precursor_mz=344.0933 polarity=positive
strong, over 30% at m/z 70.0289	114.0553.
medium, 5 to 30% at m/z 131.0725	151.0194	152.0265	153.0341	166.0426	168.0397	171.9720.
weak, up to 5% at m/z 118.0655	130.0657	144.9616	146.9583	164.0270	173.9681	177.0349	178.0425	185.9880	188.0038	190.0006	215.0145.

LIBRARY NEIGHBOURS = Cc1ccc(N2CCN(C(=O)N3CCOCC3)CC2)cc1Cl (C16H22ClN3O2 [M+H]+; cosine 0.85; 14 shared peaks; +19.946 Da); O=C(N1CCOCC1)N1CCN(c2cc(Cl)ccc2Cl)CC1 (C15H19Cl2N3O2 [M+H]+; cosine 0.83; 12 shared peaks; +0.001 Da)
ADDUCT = [M+H]+
CANDIDATE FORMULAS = C15H19Cl2N3O2 (+1.7 ppm), C12H18N5O3PS (-2.3 ppm), C9H13F4N7OS (+6.4 ppm); 88 CHNOPSFCl formulas within 10 ppm
FORMULA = C15H19Cl2N3O2
FRAGMENTS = 171.9720 C7H4Cl2N+; 166.0426 C9H9ClN+; 164.0270 C9H7ClN+; 152.0265 C8H7ClN+; 131.0725 C9H9N+; 130.0657 C9H8N+; 114.0553 C5H8NO2+; 70.0289 C3H4NO+
NAME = (4-(3,4-dichlorophenyl)piperazin-1-yl)(morpholino)methanone
SMILES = O=C(N1CCOCC1)N1CCN(c2ccc(Cl)c(Cl)c2)CC1
INSTRUMENT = Bruker timsTOF Pro 2
COLLISION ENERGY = 60 eV
CCS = 178.9
